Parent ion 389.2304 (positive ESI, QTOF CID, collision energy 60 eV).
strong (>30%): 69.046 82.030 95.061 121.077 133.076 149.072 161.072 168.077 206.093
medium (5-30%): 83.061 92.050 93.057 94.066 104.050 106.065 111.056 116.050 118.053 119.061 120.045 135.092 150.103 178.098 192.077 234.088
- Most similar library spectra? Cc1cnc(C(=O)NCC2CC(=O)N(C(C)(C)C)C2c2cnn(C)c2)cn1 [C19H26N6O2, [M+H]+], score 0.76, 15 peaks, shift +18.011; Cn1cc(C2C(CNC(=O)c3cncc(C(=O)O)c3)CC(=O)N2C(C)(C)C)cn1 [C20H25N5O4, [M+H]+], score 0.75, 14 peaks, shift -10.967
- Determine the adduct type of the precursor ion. [M+H]+
- Anyone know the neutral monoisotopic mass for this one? 388.2223
- What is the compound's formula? C19H28N6O3
- Major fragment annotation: 206.093 C10H12N3O2+, 168.077 C7H10N3O2+, 161.072 C9H9N2O+, 149.072 C8H9N2O+, 133.076 C8H9N2+, 121.077 C7H9N2+, 95.061 C5H7N2+, 82.030 C4H4NO+
- What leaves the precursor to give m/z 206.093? C9H17N3O
- What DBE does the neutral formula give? 9
- Best-matching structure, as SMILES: Cn1cc(C2C(CNc3cc(=O)n(C)c(=O)n3C)CC(=O)N2C(C)(C)C)cn1
